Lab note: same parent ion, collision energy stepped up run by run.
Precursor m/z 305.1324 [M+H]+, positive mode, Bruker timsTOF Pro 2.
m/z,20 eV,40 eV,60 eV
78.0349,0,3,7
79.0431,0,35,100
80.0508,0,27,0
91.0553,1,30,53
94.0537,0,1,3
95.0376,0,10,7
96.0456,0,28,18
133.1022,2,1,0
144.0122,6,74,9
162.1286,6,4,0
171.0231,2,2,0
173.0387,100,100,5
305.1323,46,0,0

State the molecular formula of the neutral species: C16H20N2O2S. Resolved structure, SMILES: CC(C)C(c1ccccc1)N(C)S(=O)(=O)c1cccnc1.
